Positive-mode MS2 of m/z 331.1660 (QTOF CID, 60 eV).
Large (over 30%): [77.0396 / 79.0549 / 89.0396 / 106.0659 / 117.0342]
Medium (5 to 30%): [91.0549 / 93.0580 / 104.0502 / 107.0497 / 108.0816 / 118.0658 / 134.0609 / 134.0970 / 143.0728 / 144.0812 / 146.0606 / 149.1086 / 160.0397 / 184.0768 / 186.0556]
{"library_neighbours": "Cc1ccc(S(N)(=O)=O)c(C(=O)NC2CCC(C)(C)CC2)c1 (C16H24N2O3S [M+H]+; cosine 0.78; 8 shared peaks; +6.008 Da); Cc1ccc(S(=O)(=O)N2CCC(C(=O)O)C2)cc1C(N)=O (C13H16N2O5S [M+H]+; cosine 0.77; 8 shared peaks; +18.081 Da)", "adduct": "[M+H]+", "candidate_formulas": "C11H22N8O2S (+0.2 ppm), C18H22N2O4 (+2.3 ppm), C14H26F3O3P (+4.7 ppm), C11H19FN8O3 (+7.0 ppm); 48 CHNOPSFCl formulas within 10 ppm", "formula": "C18H22N2O4", "fragments": "160.0397 C9H6NO2+, 117.0342 C8H5O+, 108.0816 C7H10N+, 106.0659 C7H8N+, 91.0549 C7H7+, 89.0396 C7H5+, 79.0549 C6H7+, 77.0396 C6H5+", "diagnostic_ions": "77.0396 = phenyl", "groups": "carboxylic acid, amide, benzene ring", "smiles": "CCNC(=O)c1ccc(C)c(NC(=O)C2CC=CCC2C(=O)O)c1"}
